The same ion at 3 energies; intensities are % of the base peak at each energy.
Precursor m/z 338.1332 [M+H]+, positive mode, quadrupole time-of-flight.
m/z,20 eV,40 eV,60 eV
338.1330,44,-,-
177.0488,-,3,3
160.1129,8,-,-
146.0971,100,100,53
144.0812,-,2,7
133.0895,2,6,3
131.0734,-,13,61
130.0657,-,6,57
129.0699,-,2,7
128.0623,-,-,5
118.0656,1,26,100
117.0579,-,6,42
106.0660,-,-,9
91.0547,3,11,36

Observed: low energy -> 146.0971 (C10H12N+) base peak; high energy -> 118.0656 (C8H8N+) base peak.
{"formula": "C19H19N3OS", "smiles": "c12ccccc1N(CC(=O)Nc1sc3c(c1C#N)CCC3)C(C)C2"}
